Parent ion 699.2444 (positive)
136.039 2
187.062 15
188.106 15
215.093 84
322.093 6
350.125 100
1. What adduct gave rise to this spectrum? [2M+H]+
2. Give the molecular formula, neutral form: C18H15N5O3
3. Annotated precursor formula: C36H31N10O6+
4. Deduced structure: c1(-c2ccco2)cc(C(=O)Nc2cccc(-c3nncn3CC)c2)no1
5. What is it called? N-[3-(4-ethyl-4H-1,2,4-triazol-3-yl)phenyl]-5-(furan-2-yl)-1,2-oxazole-3-carboxamide
6. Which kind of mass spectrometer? Bruker timsTOF Pro 2
7. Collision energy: 60 eV
8. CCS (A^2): 263.1
